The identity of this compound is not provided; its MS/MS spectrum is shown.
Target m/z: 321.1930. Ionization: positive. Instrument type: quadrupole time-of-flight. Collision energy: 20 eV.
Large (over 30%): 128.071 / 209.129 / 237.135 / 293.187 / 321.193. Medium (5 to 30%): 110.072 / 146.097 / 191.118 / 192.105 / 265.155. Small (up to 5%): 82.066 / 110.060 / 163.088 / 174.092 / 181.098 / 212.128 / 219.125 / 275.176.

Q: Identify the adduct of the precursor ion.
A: [M+H]+
Q: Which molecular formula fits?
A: C16H24N4O3
Q: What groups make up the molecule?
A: carboxylic acid; amide
Q: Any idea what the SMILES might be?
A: CC(C)CC(=O)NC1CC(C(=O)O)CC1n1cc(C2CC2)nn1
